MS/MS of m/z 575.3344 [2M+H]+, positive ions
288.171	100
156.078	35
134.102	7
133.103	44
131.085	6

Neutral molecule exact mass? 287.1634
What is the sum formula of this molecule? C16H21N3O2
In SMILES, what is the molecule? Cc1cc(C)cc(C(C)NC(=O)NCc2cc(C)no2)c1
Identify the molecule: 1-[1-(3,5-dimethylphenyl)ethyl]-3-[(3-methyl-1,2-oxazol-5-yl)methyl]urea
MS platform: Bruker timsTOF Pro 2
Which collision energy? 40 eV
Collision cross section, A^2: 238.7
